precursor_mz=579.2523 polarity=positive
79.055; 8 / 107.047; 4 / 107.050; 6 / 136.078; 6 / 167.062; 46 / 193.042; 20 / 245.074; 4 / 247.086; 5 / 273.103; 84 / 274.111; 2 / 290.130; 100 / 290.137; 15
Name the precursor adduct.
[2M+H]+
Which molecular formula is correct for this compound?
C15H16FN3O2
Identify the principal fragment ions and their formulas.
290.130 C15H17FN3O2+; 167.062 C8H8FN2O+; 79.055 C6H7+
Annotation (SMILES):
NC1CC(C(=O)NCc2noc3ccc(F)cc23)C2CC12
Which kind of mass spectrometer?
Bruker timsTOF Pro 2
CE:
40 eV
CCS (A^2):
239.8
